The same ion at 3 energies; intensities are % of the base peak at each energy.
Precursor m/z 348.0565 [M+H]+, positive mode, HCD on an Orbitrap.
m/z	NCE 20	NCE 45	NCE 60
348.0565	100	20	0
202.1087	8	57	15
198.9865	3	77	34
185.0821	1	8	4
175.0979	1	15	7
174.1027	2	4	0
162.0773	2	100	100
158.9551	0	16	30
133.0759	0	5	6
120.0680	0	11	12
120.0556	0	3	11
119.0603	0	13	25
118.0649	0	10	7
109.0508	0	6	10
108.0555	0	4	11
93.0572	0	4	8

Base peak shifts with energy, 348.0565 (C13H15BrN7+) first, then 162.0773 (C7H8N5+) at the top of the ramp.
FRAGMENTS: 202.1087 C10H12N5+, 198.9865 C7H8BrN2+, 162.0773 C7H8N5+, 158.9551 C4H4BrN2+, 120.0680 C7H8N2+, 119.0603 C7H7N2+
FORMULA: C13H14BrN7
SMILES: Cc1cc(N2CC(Cn3cc(Br)cn3)C2)n2ncnc2n1
